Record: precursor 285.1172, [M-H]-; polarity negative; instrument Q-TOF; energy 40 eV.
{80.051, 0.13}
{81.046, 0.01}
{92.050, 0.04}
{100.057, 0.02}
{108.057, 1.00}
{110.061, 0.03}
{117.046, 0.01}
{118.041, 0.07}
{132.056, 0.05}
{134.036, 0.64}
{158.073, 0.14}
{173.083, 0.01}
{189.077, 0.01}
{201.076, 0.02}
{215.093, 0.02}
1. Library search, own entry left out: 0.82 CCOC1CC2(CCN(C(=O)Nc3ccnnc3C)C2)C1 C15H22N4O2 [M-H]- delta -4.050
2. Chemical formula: C12H16F2N4O2
3. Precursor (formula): C12H15F2N4O2-
4. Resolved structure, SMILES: Cc1nnccc1NC(=O)N1CCOCC1CC(F)F
